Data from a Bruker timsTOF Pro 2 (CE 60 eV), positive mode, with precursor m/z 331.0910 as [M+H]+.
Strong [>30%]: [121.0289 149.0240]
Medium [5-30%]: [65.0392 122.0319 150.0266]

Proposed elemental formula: C14H13F3N2O4. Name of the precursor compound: (3S,4S)-1-(1,3-dioxaindane-5-carbonyl)-4-(trifluoromethyl)pyrrolidine-3-carboxamide. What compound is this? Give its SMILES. NC(=O)C1CN(C(=O)c2ccc3c(c2)OCO3)CC1C(F)(F)F.
